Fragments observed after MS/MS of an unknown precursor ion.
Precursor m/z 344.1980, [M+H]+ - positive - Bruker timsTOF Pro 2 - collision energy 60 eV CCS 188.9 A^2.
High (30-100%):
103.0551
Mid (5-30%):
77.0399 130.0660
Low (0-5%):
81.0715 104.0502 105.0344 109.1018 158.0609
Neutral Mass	343.1896
Precursor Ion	C19H26N3O3+
Fragments	130.0660 C9H8N+; 77.0399 C6H5+
Diagnostic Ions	77.0399 = phenyl
Formula	C19H25N3O3
Rdbe	9
Groups	urea; benzene ring
Smiles	c1cccc(-c2nc(CNC(=O)NC3CC(C)(C)OC3(C)C)co2)c1
